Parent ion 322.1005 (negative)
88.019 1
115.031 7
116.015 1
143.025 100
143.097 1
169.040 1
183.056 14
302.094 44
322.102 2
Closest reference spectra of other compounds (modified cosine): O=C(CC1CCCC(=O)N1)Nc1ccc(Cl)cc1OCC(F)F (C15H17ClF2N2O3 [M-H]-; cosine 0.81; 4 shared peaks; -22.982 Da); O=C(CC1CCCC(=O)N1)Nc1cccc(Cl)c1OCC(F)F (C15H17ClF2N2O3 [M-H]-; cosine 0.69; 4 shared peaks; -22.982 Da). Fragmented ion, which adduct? [M-H]-. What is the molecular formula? C18H14FN3O2. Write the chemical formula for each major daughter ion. 302.094 C18H12N3O2-, 183.056 C11H7N2O-, 143.025 C8H3N2O-, 115.031 C7H3N2-. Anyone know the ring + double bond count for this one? 13. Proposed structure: c1cc(F)c(NC(=O)C2CC(=O)N(c3ccccc3)C2)cc1C#N. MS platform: Bruker timsTOF Pro 2. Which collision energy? 20/40/60 eV combined. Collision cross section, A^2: 179.0.
